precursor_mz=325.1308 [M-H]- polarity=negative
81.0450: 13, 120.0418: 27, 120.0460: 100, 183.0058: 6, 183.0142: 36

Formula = C17H18N4O3
Fragments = 120.0460 C7H6NO-
Smiles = O=C(O)c1cccc(C(=O)NCc2nnc(C3CC3)n2C2CC2)c1
Instrument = Bruker timsTOF Pro 2
Collision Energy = 60 eV
Ccs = 186.3
